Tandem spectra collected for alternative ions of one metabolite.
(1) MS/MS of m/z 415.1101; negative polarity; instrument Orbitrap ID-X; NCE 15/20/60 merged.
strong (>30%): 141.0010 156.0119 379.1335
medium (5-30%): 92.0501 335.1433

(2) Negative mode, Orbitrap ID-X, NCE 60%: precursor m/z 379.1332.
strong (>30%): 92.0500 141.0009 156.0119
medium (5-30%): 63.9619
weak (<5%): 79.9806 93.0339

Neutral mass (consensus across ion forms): 380.1407 from 415.1101 as [M+Cl]-; 380.1405 from 379.1332 as [M-H]-
{"formula": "C18H24N2O5S", "fragments": "from the [M+Cl]- precursor, 379.1335 C18H23N2O5S-, 335.1433 C17H23N2O3S-, 156.0119 C6H6NO2S-, 141.0010 C6H5O2S-, 92.0501 C6H6N-", "smiles": "C=CCC(C)NC(=O)C1CCN(S(=O)(=O)c2ccc(C(=O)O)cc2)CC1"}
